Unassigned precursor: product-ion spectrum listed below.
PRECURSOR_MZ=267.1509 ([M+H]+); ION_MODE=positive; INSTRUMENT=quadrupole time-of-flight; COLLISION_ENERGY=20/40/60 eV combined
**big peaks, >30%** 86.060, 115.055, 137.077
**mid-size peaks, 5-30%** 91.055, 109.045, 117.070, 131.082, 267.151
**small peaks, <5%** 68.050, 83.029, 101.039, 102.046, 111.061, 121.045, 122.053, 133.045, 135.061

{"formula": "C14H19FN2O2", "smiles": "Cc1ccc(C(C)NC(=O)C2CC(O)CN2)cc1F"}
